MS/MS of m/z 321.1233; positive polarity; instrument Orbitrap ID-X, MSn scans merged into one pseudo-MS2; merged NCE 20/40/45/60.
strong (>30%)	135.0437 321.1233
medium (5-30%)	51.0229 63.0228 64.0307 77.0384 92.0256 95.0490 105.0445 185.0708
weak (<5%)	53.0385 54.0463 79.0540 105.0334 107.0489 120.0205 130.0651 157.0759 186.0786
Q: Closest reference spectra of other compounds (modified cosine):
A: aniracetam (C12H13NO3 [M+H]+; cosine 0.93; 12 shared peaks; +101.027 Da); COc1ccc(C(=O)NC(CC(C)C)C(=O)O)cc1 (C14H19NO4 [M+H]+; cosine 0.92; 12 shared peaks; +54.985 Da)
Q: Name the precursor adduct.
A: [M+H]+
Q: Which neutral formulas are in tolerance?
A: C19H16N2O3 (-0.2 ppm), C13H21ClF4O2 (-1.9 ppm), C10H22ClFN2O6 (+3.1 ppm); 27 CHNOPSFCl formulas within 5 ppm
Q: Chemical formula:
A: C19H16N2O3
Q: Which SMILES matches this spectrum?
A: COc1ccccc1C(=O)N1CCn2c1cc1ccccc1c2=O
